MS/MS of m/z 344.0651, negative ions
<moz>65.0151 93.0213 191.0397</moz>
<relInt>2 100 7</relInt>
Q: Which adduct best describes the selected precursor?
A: [M-H]-
Q: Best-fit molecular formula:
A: C15H15N5OS2
Q: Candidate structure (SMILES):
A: C(C=C)N(Cc1cccs1)C(=O)c1sc(-c2nnc[nH]2)nc1C
Q: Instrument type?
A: Bruker timsTOF Pro 2
Q: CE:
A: 60 eV
Q: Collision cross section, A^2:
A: 185.8
